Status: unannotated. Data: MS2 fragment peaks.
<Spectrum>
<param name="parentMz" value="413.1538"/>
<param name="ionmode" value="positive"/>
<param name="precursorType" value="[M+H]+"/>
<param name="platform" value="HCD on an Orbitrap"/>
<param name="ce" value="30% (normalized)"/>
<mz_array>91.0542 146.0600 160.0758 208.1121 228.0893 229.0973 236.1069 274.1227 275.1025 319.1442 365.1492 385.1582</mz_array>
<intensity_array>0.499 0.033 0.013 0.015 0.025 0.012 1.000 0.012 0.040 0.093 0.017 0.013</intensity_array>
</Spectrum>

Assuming [M+H]+, subtracting the adduct gives 413.1538 - 1.0073 = 412.1465 Da for the neutral.
Filtering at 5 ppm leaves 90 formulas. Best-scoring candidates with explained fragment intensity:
C21H22FN4O2P +0.2 ppm, 97%
C22H22ClFN4O -0.2 ppm, 97%
C20H18F2N6O2 +1.4 ppm, 97%
C13H26FN6O4PS +1.8 ppm, 100%
C22H24N2O4S +2.1 ppm, 100%
Equal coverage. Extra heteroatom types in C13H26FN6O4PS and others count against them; C22H24N2O4S stands (+2.1 ppm, RDBE 12).
Top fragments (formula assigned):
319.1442 C20H19N2O2+, loss of C2H6O2S
275.1025 C14H15N2O4+, loss of C8H10S
236.1069 C16H14NO+, loss of C6H11NO3S
146.0600 C9H8NO+, loss of C13H17NO3S
91.0542 C7H7+, loss of C15H18N2O4S; benzyl/tropylium
Putative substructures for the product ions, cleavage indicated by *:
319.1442 *CCC(*)NC(=O)Cn1ccc2cc(OCc3ccccc3)ccc21
236.1069 *Cn1ccc2cc(OCc3ccccc3)ccc21
91.0542 *Cc1ccccc1
Pretty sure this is CSCCC(NC(=O)Cn1ccc2cc(OCc3ccccc3)ccc21)C(=O)O - formula checks out as C22H24N2O4S.
